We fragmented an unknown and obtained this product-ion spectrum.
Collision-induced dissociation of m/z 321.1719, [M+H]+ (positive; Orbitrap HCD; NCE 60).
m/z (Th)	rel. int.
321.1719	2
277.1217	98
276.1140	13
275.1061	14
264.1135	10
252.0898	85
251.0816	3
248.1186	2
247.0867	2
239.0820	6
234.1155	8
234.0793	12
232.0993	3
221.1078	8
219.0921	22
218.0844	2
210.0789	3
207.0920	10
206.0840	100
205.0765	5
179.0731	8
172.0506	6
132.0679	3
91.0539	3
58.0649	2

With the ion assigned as [M+H]+, the free molecule has mass 321.1719 - 1.0073 = 320.1646.
Formula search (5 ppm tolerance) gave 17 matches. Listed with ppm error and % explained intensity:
C11H22ClFN8 +2.0 ppm, 38%
C19H20N4O +2.8 ppm, 78%
C11H21F5N4O +3.3 ppm, 73%
C9H18F2N10O +4.1 ppm, 51%
C11H24N6O3S +4.9 ppm, 76%
Tied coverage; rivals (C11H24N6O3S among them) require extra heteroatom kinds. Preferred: C19H20N4O, +2.8 ppm, RDBE 12.
Here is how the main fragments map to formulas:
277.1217 C17H15N3O+, loss of C2H6N
276.1140 C17H14N3O+, loss of dimethylamine or ethylamine (C2H7N)
275.1061 C17H13N3O+, loss of C2H8N
219.0921 C15H11N2+, loss of C4H10N2O
206.0840 C14H10N2+, loss of C5H11N2O
Likely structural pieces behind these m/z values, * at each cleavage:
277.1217 *Cc1ccc(-c2nc3cccc4c3n2CCNC4=O)cc1
276.1140 *Cc1ccc(-c2nc3cccc4c3n2CCNC4=O)cc1
275.1061 *Cc1ccc(-c2nc3cccc4c3n2CCNC4=O)cc1
Best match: CN(C)Cc1ccc(-c2nc3cccc4c3n2CCNC4=O)cc1 [C19H20N4O]
